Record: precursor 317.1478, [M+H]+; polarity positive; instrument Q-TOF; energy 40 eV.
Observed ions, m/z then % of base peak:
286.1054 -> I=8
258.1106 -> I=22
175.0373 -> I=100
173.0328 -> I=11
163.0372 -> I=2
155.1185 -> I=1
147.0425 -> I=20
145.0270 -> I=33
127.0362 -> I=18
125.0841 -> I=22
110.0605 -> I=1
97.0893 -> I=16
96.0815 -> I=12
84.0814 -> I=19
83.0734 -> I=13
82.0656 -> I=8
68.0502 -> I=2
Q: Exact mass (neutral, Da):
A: 316.1399
Q: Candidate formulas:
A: C8H19F3N8S (-0.1 ppm), C15H19F3N2O2 (+2.1 ppm), C20H22ClF (+3.5 ppm), C13H24N4OS2 (+4.3 ppm), C10H17F5N6 (-9.4 ppm); 43 CHNOPSFCl formulas within 10 ppm
Q: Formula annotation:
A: C15H19F3N2O2
Q: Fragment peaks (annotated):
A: 258.1106 C13H15F3NO+; 175.0373 C8H6F3O+; 147.0425 C7H6F3+; 145.0270 C7H4F3+; 125.0841 C7H11NO+
Q: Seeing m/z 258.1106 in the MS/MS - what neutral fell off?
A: C2H5NO
Q: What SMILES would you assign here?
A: c1cc(OCC(=O)N2CCCC(NC)C2)ccc1C(F)(F)F
